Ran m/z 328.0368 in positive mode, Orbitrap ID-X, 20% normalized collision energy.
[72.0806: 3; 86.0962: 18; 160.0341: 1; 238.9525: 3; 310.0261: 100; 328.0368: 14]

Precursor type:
[M+H]+
If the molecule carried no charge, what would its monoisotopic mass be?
327.0292
Identify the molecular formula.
C14H18BrNOS
Connectivity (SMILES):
CCN(CC)CC(O)c1cc2cc(Br)ccc2s1
